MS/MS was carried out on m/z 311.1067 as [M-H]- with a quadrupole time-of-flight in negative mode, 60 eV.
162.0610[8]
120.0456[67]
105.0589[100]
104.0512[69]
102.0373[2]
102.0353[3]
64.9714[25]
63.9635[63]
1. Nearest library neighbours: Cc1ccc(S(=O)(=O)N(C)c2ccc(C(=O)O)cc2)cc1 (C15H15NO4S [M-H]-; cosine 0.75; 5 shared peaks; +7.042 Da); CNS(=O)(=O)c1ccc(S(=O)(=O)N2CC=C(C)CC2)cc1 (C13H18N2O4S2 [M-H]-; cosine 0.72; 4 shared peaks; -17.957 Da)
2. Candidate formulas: C12H22F2N2OS2 (-0.6 ppm), C14H20N2O4S (-1.3 ppm), C11H18F6O3 (-6.5 ppm), C17H16N2O4 (+9.5 ppm); 50 CHNOPSFCl formulas within 10 ppm
3. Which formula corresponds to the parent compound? C14H20N2O4S
4. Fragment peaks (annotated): 120.0456 C7H6NO-, 105.0589 C7H7N-, 104.0512 C7H6N-
5. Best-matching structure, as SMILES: CC1CCCN(S(=O)(=O)N(C)c2ccc(C(=O)O)cc2)C1
6. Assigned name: 4-{methyl[(3-methylpiperidin-1-yl)sulfonyl]amino}benzoic acid
